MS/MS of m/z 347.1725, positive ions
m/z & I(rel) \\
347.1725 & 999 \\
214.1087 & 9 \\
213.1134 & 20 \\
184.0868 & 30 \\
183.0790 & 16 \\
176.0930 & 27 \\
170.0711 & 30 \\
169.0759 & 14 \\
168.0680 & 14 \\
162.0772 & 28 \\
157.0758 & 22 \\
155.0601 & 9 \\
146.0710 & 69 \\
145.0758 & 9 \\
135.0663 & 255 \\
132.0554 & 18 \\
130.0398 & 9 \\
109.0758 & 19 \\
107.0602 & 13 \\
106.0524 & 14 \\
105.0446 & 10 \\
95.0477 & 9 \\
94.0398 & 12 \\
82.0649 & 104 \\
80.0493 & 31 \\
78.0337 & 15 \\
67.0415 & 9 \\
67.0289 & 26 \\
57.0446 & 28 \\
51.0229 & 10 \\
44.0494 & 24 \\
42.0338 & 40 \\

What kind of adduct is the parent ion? [M+H]+
Formula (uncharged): C18H18N8
Ion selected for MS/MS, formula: C18H19N8+
Fragment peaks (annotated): 146.0710 C8H8N3+, 135.0663 C6H7N4+, 82.0649 C5H8N+
Neutral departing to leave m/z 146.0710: C10H11N5
SMILES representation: Cc1nnc2ccc(N3CC4CN(c5cccnc5C#N)CC4C3)nn12
Which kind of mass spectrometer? Orbitrap ID-X, MSn scans merged into one pseudo-MS2
Energy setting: NCE 20/40/60 merged
